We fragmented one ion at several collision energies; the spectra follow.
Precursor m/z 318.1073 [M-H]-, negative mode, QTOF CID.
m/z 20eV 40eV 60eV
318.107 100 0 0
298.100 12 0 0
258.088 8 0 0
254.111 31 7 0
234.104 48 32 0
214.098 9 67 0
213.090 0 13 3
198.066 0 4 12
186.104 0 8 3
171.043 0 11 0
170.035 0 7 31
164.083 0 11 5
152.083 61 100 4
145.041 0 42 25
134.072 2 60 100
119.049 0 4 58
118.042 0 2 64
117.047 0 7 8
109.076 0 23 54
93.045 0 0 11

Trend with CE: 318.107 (C13H15F3N3O3-) dominant early, 134.072 (C7H8N3-) dominant late.
Question: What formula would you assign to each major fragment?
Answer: 298.100 C13H14F2N3O3-, 254.111 C12H14F2N3O-, 234.104 C12H13FN3O-, 214.098 C12H12N3O-, 164.083 C8H10N3O-, 152.083 C7H10N3O-, 145.041 C8H5N2O-, 134.072 C7H8N3-
Question: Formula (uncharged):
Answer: C13H16F3N3O3
Question: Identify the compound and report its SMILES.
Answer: CC(C)c1cc(C(=O)N2CC(C(=O)O)C(C(F)(F)F)C2)n[nH]1
